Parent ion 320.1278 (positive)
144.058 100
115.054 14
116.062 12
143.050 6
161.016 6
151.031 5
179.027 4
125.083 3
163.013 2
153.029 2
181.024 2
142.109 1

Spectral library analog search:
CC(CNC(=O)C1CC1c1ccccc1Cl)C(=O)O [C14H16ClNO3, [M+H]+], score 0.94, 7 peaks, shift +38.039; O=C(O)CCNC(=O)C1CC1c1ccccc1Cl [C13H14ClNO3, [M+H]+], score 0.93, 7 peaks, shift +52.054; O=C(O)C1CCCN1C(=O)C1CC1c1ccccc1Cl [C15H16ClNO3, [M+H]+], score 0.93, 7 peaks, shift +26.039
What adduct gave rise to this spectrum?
[M+H]+
Which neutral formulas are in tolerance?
C12H18F5NO3 (-0.5 ppm), C15H18ClN5O (+1.7 ppm), C12H19ClFN5O2 (-1.9 ppm), C14H23Cl2N3O (-4.1 ppm), C8H14F5N7O (+7.9 ppm); 49 CHNOPSFCl formulas within 10 ppm
Formula:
C15H18ClN5O
Major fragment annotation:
179.027 C10H8ClO+; 161.016 C10H6Cl+; 151.031 C9H8Cl+; 143.050 C10H7O+; 116.062 C9H8+; 115.054 C9H7+
Annotated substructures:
amide, benzene ring, aryl chloride
SMILES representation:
n1nn[nH]c1C(CCC)NC(=O)C1CC1c1cccc(Cl)c1
MS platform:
Bruker timsTOF Pro 2
Which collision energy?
40 eV
Collision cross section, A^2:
181.9
